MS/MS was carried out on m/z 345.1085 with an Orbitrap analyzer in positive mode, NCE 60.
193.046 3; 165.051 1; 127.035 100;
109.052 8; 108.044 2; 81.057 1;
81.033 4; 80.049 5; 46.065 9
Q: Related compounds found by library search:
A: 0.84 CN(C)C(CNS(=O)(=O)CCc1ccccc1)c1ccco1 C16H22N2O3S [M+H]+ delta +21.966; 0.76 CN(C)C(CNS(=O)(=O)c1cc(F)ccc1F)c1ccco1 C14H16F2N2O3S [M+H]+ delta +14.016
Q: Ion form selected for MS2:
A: [M+H]+
Q: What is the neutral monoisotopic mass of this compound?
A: 344.1006
Q: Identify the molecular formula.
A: C15H18F2N2O3S
Q: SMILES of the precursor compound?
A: Fc1ccc(F)cc1CS(=O)(=O)NCC(c1ccco1)N(C)C
